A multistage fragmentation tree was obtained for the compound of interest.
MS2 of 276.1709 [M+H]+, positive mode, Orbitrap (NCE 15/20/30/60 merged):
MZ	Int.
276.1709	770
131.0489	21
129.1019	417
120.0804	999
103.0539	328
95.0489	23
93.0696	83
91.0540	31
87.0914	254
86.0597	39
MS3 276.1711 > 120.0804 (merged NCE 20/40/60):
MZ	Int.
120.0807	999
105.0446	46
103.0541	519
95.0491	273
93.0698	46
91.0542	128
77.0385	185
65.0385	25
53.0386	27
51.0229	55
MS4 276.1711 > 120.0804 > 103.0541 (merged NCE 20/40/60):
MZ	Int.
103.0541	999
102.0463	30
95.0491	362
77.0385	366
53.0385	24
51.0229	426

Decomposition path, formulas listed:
C15H22N3O2+ -(C7H12N2O2)-> C8H10N+ -(H3N)-> C8H7+
Which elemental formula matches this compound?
C15H21N3O2
Inferred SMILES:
CC(=O)N1CCN(C(=O)C(N)Cc2ccccc2)CC1
